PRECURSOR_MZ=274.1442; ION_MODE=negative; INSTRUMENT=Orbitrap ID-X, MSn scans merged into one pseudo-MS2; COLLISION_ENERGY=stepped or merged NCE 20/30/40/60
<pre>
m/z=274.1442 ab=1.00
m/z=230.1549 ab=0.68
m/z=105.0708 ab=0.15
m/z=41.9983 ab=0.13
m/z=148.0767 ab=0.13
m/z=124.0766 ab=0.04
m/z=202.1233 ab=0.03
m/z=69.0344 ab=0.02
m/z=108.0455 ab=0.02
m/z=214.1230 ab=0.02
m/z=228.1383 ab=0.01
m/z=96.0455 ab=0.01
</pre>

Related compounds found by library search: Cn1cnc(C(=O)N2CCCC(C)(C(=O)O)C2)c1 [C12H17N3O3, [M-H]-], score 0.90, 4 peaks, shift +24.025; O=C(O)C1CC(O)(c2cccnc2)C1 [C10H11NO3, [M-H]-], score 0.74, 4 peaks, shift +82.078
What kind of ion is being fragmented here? [M-H]-
Which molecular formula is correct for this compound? C16H21NO3
Peaks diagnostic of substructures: 41.9983 = cyanate
Please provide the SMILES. Cc1cccc(C(=O)N2CCC(CC(=O)O)CC2)c1C
